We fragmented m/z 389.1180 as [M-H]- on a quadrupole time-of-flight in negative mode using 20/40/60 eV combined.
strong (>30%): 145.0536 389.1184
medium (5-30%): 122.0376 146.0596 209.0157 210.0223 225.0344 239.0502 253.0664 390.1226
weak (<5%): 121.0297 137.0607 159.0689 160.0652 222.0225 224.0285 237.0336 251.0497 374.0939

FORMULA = C19H22N2O5S
SMILES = COc1ccc(CCNS(=O)(=O)c2ccc3c(c2)CC(=O)N3C)cc1OC
NAME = N-[2-(3,4-dimethoxyphenyl)ethyl]-1-methyl-2-oxo-2,3-dihydro-1H-indole-5-sulfonamide
